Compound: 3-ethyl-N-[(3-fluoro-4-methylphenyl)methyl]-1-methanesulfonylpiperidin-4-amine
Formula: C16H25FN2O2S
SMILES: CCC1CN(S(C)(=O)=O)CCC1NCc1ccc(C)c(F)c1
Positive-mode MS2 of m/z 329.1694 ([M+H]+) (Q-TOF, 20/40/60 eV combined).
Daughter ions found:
77.039 [0.08] C6H5+
97.046 [0.02] C6H6F+
103.055 [0.11]
110.097 [0.02] C7H12N+
112.113 [0.05] C7H14N+
123.061 [1.00] C8H8F+
190.090 [0.07] C8H16NO2S+
329.170 [0.36] C16H26FN2O2S+
